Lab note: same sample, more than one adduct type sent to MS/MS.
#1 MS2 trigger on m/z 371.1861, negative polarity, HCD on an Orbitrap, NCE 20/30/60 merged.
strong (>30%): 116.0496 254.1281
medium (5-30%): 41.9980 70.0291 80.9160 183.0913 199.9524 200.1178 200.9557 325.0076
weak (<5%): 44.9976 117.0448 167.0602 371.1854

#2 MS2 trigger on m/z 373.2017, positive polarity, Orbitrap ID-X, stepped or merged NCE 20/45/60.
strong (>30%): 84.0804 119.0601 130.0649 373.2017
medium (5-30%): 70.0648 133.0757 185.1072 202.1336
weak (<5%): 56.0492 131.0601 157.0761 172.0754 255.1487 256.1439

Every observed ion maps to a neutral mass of 372.1934 from 371.1861 as [M-H]-, 372.1944 from 373.2017 as [M+H]+.
FORMULA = C23H24N4O
FRAGMENTS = from the [M-H]- precursor, 254.1281 C15H16N3O-; 200.1178 C12H14N3-; 183.0913 C12H11N2-; 116.0496 C8H6N-; 70.0291 C3H4NO-
SMILES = O=C(CCn1ccc2ccccc21)N1CCCCC1c1nc2ccccc2[nH]1
NAME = 1-[2-(1H-benzimidazol-2-yl)piperidin-1-yl]-3-(1H-indol-1-yl)propan-1-one
